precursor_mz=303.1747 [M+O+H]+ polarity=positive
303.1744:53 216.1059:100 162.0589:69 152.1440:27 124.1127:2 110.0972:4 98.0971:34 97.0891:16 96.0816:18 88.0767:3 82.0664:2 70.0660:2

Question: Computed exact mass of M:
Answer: 286.1715
Question: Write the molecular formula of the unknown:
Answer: C14H26N2O2S
Question: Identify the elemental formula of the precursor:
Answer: C14H27N2O3S+
Question: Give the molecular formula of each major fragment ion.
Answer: 216.1059 C10H18NO2S+, 162.0589 C6H12NO2S+, 152.1440 C10H18N+, 110.0972 C7H12N+, 98.0971 C6H12N+, 97.0891 C6H11N+, 96.0816 C6H10N+
Question: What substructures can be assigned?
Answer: tertiary amine; sulfonamide; pyrrolidine
Question: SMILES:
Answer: O=S(=O)(CC1CC1)N1CCCC(N2CCCC2)CC1
Question: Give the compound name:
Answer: 1-cyclopropylmethanesulfonyl-4-(pyrrolidin-1-yl)azepane
Question: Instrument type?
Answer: Bruker timsTOF Pro 2
Question: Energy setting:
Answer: stepped 20/40/60 eV
